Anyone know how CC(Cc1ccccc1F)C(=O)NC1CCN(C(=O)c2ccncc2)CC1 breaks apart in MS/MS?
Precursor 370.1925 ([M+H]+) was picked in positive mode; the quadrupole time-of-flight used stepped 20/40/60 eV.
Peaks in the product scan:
ion 78.0339: 6
ion 79.0420: 16
ion 80.0496: 26
ion 82.0654: 6
ion 83.0295: 2
ion 106.0292: 19
ion 109.0451: 96
ion 135.0556: 24
ion 137.0766: 19
ion 189.1028: 29
ion 206.1293: 38
ion 370.1936: 100
Collision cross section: 190.7
